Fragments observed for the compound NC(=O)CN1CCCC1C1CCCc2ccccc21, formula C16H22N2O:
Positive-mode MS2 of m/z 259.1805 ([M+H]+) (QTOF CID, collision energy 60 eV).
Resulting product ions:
77.0389, 4 [C6H5+]; 84.0810, 5 [C5H10N+]; 91.0547, 82 [C7H7+]; 103.0544, 4 [C8H7+]; 105.0702, 5 [C8H9+]; 115.0548, 63 [C9H7+]; 117.0704, 24 [C9H9+]; 127.0549, 27 [C10H7+]; 128.0625, 100 [C10H8+]; 131.0863, 26 [C10H11+]; 141.0705, 38 [C11H9+]; 143.0857, 6 [C11H11+]
